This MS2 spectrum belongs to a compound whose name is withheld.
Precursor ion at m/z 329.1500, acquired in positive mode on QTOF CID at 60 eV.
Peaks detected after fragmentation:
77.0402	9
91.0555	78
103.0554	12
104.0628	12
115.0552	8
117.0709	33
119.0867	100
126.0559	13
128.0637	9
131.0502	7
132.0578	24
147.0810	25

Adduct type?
[M+H]+
Determine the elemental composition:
C18H20N2O4
Structural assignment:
Cc1ccc2c(c1)CCC(C(=O)N1CC(c3cc(CO)on3)C1)O2
